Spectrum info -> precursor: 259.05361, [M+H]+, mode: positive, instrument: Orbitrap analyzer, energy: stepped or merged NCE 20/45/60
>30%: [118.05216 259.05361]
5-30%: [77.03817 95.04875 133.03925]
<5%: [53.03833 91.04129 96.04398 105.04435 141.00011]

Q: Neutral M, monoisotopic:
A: 258.0463
Q: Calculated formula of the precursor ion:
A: C13H11N2O2S+
Q: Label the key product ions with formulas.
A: 118.05216 C7H6N2+; 77.03817 C6H5+
Q: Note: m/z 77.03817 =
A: C6H5+
Q: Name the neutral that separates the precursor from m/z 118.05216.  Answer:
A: C6H5O2S
Q: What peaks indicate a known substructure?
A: 77.03817 = phenyl
Q: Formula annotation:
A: C13H10N2O2S
Q: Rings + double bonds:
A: 10
Q: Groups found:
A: benzene ring, pyridine
Q: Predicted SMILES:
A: O=S(=O)(c1ccccc1)n1ccc2ncccc21
Q: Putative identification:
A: 1-(Phenylsulfonyl)-4-azaindole
